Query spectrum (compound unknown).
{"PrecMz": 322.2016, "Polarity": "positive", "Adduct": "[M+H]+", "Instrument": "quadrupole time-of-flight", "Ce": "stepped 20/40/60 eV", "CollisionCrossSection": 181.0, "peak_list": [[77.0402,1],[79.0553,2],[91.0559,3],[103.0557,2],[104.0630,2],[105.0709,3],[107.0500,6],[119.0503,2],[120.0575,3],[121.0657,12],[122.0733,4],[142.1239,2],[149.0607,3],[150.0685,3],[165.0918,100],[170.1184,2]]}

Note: [M+H]+ assumed; M = 322.2016 - 1.0073 = 321.1943 Da.
Mass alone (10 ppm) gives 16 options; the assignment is C18H27NO4, error +1.0 ppm, RDBE 6.
The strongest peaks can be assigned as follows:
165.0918 C10H13O2+, loss of C8H15NO2
150.0685 C9H10O2+, loss of C9H18NO2
149.0607 C9H9O2+, loss of C9H19NO2
122.0733 C8H10O+, loss of C10H18NO3
121.0657 C8H9O+, loss of C10H19NO3; methoxybenzyl
107.0500 C7H7O+, loss of C11H21NO3; hydroxybenzyl
91.0559 C7H7+, loss of C11H21NO4; benzyl/tropylium
These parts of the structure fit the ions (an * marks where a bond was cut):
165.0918 *Cc1cc(OC)c(OC)cc1C
150.0685 *c1cc(OC)c(OC)cc1C
149.0607 *c1cc(OC)c(OC)cc1C
107.0500 *C(=O)C1(*)CCCCC1
The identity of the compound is COc1cc(C)c(CN(C)C(=O)C2(O)CCCCC2)cc1OC, formula C18H27NO4.
